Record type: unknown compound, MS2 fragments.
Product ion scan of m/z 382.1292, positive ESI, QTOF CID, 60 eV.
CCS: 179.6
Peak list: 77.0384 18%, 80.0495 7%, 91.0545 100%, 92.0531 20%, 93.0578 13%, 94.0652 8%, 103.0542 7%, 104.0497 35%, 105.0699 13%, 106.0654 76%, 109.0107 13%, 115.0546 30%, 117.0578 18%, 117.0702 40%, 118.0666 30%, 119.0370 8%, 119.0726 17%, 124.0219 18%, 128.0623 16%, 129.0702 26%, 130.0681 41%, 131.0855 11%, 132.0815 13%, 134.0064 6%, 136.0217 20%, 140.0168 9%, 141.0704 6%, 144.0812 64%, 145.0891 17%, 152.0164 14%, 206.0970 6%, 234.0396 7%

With [M+H]+ as the ion type, we get M = 382.1292 - 1.0073 = 381.1219.
Taking C19H21F2NO3S from the 117 candidates at 10 ppm (+2.4 ppm error, RDBE 9).
Product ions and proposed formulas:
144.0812 C10H10N+, loss of C9H12F2O3S
136.0217 C7H6NS+, loss of C12H16F2O3
129.0702 C10H9+, loss of C9H13F2NO3S
124.0219 C6H6NS+, loss of C13H16F2O3
117.0702 C9H9+, loss of C10H13F2NO3S
115.0546 C9H7+, loss of C10H15F2NO3S
106.0654 C7H8N+, loss of C12H14F2O3S
104.0497 C7H6N+, loss of C12H16F2O3S
91.0545 C7H7+, loss of C12H15F2NO3S; benzyl/tropylium
Assigned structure O=S(=O)(c1ccccc1N1CCC(c2ccccc2)C(CO)C1)C(F)F; molecular formula C19H21F2NO3S.
